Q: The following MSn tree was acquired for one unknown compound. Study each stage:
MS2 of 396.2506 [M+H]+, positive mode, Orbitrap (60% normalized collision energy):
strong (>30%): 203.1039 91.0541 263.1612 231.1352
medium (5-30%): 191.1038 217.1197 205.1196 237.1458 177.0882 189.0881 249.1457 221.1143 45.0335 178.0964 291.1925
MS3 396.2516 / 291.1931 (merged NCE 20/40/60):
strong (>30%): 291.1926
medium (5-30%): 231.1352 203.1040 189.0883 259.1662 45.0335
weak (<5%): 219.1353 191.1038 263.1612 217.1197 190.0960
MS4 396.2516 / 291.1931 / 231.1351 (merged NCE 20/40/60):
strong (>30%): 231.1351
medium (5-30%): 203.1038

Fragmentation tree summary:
C21H30N7O+, minus C7H7N gives C14H23N6O+, minus C3H8O gives C11H15N6+
{"formula": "C21H29N7O", "smiles": "COCCCNc1nc(N2CCN(Cc3ccccc3)CC2)nc2c1cnn2C"}
